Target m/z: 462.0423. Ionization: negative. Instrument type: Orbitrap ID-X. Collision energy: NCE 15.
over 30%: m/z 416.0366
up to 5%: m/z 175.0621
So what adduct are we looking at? [M+HCOO]-. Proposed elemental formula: C17H16BrN5O3. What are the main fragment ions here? 416.0366 C17H15BrN5O3-; 175.0621 C8H7N4O-. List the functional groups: amide, alcohol, benzene ring, pyrazole, aryl bromide. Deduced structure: Cc1c(C(=O)NCC(O)c2cccc(Br)c2)cnn1-c1ccc(=O)[nH]n1.
